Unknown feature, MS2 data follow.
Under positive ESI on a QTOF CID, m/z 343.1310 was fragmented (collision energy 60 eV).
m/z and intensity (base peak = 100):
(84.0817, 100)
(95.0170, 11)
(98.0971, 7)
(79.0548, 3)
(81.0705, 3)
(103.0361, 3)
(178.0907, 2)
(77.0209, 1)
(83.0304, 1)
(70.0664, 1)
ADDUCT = [M+H]+
FORMULA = C13H21F3N2O3S
SMILES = CS(=O)(=O)CC1CCCCN1C(=O)NC1CC(C(F)(F)F)C1
